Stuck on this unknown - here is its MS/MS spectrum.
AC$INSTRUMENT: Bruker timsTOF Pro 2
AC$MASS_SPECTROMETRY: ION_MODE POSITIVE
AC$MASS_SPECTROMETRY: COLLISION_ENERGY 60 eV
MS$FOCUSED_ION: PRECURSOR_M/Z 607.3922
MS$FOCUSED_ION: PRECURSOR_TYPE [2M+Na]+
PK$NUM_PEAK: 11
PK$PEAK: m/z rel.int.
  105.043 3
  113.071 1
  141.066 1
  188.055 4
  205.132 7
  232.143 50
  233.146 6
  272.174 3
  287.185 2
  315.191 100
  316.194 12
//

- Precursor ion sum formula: C28H48N12NaO2+
- Product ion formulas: 315.191 C14H24N6NaO+, 205.132 C10H18N2NaO+, 188.055 C6H7N5NaO+
- Candidate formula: C14H24N6O
- Count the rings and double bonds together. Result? 6
- Translate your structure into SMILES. CC1CCCC(C)C1NC(=O)NCc1nnnn1C1CC1
- Name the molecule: 3-[(1-cyclopropyl-1H-1,2,3,4-tetrazol-5-yl)methyl]-1-(2,6-dimethylcyclohexyl)urea
